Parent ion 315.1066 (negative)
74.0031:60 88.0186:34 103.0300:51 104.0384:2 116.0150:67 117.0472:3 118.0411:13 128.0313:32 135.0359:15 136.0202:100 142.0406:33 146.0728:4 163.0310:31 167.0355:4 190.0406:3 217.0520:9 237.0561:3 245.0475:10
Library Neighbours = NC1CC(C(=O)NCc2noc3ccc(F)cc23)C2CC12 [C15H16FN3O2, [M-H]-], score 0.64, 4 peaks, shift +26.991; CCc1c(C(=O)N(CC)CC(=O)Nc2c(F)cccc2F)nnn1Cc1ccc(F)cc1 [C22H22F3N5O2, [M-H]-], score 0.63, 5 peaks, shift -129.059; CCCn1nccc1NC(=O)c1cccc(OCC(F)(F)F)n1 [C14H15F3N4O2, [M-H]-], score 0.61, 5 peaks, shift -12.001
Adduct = [M-H]-
Candidate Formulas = C16H14F2N4O (+1.0 ppm), C13H15F3N4O2 (-2.6 ppm), C10H19ClF2N4O3 (+7.9 ppm); 56 CHNOPSFCl formulas within 10 ppm
Formula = C16H14F2N4O
Fragments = 163.0310 C8H4FN2O-; 142.0406 C8H4N3-; 136.0202 C7H3FNO-; 128.0313 C6H4F2N-; 116.0150 C7H2NO-; 103.0300 C6H3N2-; 88.0186 C6H2N-; 74.0031 C5N-
Groups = amide, nitrile, benzene ring, pyridine, aryl fluoride
Name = 2-[(6-cyanopyridin-3-yl)(ethyl)amino]-N-(2,6-difluorophenyl)acetamide
Smiles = CCN(CC(=O)Nc1c(F)cccc1F)c1ccc(C#N)nc1
Instrument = Bruker timsTOF Pro 2
Collision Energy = 60 eV
Ccs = 172.1
